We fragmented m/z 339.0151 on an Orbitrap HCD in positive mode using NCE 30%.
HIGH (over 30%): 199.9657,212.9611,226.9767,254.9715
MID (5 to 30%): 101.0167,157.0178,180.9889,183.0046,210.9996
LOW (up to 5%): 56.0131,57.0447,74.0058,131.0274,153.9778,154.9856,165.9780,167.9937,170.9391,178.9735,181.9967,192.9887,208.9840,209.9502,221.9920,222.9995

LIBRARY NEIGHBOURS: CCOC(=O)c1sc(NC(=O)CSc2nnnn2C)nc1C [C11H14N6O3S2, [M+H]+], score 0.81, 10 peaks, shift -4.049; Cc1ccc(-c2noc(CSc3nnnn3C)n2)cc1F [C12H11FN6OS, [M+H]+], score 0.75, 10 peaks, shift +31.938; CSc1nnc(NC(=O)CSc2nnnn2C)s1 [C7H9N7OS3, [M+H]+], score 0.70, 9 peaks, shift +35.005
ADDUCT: [M+H]+
NEUTRAL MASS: 338.0078
FORMULA: C11H10N6OS3
PRECURSOR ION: C11H11N6OS3+
GROUPS: amide; thioether; thiophene; thiazole
SMILES: Cn1nnnc1SCC(=O)Nc1nc(-c2cccs2)cs1
